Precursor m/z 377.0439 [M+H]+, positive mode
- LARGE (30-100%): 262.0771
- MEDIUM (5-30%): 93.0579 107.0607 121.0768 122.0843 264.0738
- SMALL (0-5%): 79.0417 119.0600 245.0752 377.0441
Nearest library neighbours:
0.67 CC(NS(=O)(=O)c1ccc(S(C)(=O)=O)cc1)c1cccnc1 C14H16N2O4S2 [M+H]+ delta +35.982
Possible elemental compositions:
C14H14F2N2O4S2 (+0.8 ppm), C13H19ClF2O4S2 (-4.0 ppm), C17H5F5N4O (-4.6 ppm), C22H7F3O3 (+5.0 ppm), C15H13N4O4PS (-7.7 ppm); 198 CHNOPSFCl formulas within 10 ppm
Elemental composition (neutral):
C14H14F2N2O4S2
Annotated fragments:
262.0771 C13H14N2O2S+, 122.0843 C7H10N2+, 107.0607 C6H7N2+, 79.0417 C5H5N+
Substructure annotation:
sulfone, sulfonamide, benzene ring, pyridine
Structure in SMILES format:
CN(Cc1cccnc1)S(=O)(=O)c1ccc(S(=O)(=O)C(F)F)cc1
MS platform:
Bruker timsTOF Pro 2
Energy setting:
40 eV
Collision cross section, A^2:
183.8
